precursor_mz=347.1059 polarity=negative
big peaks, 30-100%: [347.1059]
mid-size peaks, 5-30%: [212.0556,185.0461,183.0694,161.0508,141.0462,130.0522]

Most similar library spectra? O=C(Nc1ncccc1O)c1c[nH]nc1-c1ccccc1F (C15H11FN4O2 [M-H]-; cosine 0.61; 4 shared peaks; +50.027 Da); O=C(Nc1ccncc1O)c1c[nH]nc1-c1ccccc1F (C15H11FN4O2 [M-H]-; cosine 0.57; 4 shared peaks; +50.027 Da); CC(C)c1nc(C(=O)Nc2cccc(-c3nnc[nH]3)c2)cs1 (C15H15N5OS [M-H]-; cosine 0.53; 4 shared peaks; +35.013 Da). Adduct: [M-H]-. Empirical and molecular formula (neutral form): C18H13FN6O. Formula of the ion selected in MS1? C18H12FN6O-. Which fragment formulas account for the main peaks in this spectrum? 185.0461 C9H5N4O-; 161.0508 C9H6FN2-; 141.0462 C9H5N2-. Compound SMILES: c1(-n2ccc(C(=O)Nc3ccc(-c4nnc[nH]4)cc3)n2)ccccc1F. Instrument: Bruker timsTOF Pro 2. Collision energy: stepped 20/40/60 eV. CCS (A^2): 270.9.
